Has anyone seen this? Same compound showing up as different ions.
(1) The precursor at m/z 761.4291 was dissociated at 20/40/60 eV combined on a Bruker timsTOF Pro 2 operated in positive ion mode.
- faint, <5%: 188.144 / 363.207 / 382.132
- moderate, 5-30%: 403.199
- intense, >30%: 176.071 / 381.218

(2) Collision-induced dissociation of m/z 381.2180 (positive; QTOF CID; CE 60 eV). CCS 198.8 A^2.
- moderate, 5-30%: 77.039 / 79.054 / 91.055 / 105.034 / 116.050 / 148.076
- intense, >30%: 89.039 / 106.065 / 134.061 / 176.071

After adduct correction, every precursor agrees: 380.2109 from 761.4291 as [2M+H]+, 380.2107 from 381.2180 as [M+H]+.
1. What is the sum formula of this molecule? C23H28N2O3
2. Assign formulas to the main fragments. from the [M+H]+ precursor, 176.071 C10H10NO2+, 134.061 C8H8NO+, 106.065 C7H8N+, 89.039 C7H5+, 79.054 C6H7+
3. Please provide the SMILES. CC(=O)NCc1ccc(C(=O)N2CCCC(CO)(Cc3ccccc3)C2)cc1
